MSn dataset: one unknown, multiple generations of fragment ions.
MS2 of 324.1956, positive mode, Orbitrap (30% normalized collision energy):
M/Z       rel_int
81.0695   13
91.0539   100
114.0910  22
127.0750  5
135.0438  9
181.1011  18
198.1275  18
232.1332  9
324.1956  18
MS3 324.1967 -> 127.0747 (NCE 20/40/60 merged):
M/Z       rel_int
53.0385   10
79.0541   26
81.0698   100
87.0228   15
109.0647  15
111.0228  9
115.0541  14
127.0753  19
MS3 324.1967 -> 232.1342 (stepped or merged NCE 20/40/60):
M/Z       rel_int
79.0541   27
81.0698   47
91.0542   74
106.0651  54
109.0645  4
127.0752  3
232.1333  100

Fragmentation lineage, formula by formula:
C21H26NO2+ -(C14H15N)-> C7H11O2+
C21H26NO2+ -(C7H8)-> C14H18NO2+
What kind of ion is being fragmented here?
[M+H]+
Formula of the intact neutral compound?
C21H25NO2
Proposed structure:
O=C(O)C1CCC(N(Cc2ccccc2)Cc2ccccc2)CC1
